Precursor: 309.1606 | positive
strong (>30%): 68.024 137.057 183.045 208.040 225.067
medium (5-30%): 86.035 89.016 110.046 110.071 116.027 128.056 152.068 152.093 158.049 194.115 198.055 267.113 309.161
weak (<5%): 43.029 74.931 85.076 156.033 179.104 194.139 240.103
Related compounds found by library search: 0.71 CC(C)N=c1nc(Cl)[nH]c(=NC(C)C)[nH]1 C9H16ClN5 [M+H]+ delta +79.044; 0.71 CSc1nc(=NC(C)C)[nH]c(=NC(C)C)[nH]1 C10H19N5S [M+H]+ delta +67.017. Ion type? [M+H]+. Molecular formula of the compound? C12H20N8S. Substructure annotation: thioether. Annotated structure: CSc1ncn(-c2nc(NC(C)C)nc(NC(C)C)n2)n1. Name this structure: 6-[3-(METHYLSULFANYL)-1H-1,2,4-TRIAZOL-1-YL]-N2,N4-BIS(PROPAN-2-YL)-1,3,5-TRIAZINE-2,4-DIAMINE. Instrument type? Orbitrap ID-X. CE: NCE 45%.
